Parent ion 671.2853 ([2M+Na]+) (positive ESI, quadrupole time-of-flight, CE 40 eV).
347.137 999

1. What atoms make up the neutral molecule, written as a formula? C19H20N2O3
